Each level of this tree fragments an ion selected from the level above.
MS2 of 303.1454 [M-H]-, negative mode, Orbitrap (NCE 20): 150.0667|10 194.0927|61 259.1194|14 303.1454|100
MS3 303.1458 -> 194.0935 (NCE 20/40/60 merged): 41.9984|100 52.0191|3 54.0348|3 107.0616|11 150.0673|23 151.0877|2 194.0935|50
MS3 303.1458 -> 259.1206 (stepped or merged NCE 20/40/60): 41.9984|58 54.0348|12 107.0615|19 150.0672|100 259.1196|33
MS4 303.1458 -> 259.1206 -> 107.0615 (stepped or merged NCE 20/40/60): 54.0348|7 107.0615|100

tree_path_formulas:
C15H19N4O3- -(C6H7NO)-> C9H12N3O2-
C15H19N4O3- -(C2H4O)-> C13H15N4O2- -(C7H8N2O2)-> C6H7N2-
Suggest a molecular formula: C15H20N4O3. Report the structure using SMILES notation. Cc1noc(C)c1CNC(=O)c1n[nH]c2c1CC(C)OC2C.
